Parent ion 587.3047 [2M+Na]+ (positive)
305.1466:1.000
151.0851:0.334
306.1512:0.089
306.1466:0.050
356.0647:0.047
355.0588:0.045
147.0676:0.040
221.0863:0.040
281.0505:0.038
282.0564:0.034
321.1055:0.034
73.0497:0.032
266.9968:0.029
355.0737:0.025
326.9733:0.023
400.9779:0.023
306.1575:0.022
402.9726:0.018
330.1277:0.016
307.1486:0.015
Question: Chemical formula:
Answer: C14H22N2O4
Question: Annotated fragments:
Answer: 305.1466 C14H22N2NaO4+, 151.0851 C6H12N2NaO+
Question: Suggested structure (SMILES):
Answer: NC(=O)C1CCCN(C(=O)C2CCCC(C(=O)O)C2)C1
Question: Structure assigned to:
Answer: 3-(3-carbamoylpiperidine-1-carbonyl)cyclohexane-1-carboxylic acid
Question: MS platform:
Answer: Bruker timsTOF Pro 2
Question: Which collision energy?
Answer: 40 eV
Question: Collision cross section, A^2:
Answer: 230.2
